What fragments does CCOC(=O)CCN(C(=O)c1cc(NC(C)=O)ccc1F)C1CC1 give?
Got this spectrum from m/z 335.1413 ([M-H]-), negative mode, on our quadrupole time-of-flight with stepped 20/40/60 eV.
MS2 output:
>30% at m/z 235.0869, 152.0525 [C8H7FNO-].
5-30% at m/z 335.1413 [C17H20FN2O4-], 289.1083, 133.0516.
